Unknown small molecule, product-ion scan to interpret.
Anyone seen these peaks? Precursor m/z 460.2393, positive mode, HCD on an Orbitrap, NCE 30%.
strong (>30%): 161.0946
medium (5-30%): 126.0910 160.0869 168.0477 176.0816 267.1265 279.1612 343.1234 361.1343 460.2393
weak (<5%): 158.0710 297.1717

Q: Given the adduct [M+H]+, what is the neutral mass? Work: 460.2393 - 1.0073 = 459.2320 Da.
Exam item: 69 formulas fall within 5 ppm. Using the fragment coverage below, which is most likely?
C21H38N3O4PS -0.1 ppm, 100%
C20H34FN5O4S +1.0 ppm, 100%
C23H33N5O3S +3.5 ppm, 100%
Rather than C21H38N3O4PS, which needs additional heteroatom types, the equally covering C23H33N5O3S is selected (+3.5 ppm, RDBE 10).
Subformula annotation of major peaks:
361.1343 C17H21N4O3S+, loss of C6H13N
343.1234 C17H19N4O2S+, loss of C6H15NO
267.1265 C12H19N4OS+, loss of C11H15NO2
161.0946 C9H11N3+, loss of C14H23N2O3S
160.0869 C9H10N3+, loss of C14H24N2O3S
126.0910 C7H12NO+, loss of C16H22N4O2S
Here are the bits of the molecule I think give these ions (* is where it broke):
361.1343 *C(=O)c1c(S(=O)(=O)N2CCN(c3ccccn3)CC2)c(C)n(C)c1C
161.0946 *N1CCN(c2ccccn2)CC1
160.0869 *N1CCN(c2ccccn2)CC1
126.0910 *C(=O)N1CCC(C)CC1
Top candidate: 1-(PYRIDIN-2-YL)-4-{[1,2,5-TRIMETHYL-4-(4-METHYLPIPERIDINE-1-CARBONYL)-1H-PYRROL-3-YL]SULFONYL}PIPERAZINE, C23H33N5O3S, SMILES Cc1c(C(=O)N2CCC(C)CC2)c(S(=O)(=O)N2CCN(c3ccccn3)CC2)c(C)n1C
Be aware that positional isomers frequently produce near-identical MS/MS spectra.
